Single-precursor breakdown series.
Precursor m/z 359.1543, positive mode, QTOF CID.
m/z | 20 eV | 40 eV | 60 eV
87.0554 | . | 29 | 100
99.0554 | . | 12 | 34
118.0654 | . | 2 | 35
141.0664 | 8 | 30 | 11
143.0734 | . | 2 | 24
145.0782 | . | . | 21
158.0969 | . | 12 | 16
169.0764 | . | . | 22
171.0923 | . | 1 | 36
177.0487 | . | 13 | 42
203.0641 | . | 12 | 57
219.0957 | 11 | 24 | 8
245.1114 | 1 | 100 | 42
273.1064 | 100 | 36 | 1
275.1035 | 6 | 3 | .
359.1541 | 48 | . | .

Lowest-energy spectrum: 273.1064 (C15H17N2OS+) on top. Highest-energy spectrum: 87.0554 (C3H7N2O+) on top.
Q: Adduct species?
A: [M+H]+
Q: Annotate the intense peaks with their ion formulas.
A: 273.1064 C15H17N2OS+, 245.1114 C14H17N2S+, 219.0957 C12H15N2S+, 203.0641 C11H11N2S+, 177.0487 C9H9N2S+, 171.0923 C11H11N2+, 169.0764 C11H9N2+, 141.0664 C6H9N2O2+
Q: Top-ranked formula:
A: C18H22N4O2S
Q: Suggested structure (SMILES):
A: c1cn(-c2ccccc2C(C)C)c(SC(C)C(=O)N2CCNC2=O)n1
Q: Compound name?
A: 1-[2-({1-[2-(propan-2-yl)phenyl]-1H-imidazol-2-yl}sulfanyl)propanoyl]imidazolidin-2-one
